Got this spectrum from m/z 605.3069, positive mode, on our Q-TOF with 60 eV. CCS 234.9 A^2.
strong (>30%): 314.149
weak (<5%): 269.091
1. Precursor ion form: [2M+Na]+
2. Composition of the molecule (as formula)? C15H21N3O3
3. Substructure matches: amide; pyrrolidine
4. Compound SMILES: C12CC(C(=O)N(C)C)N(C(=O)c3cccn3C)C1CCO2
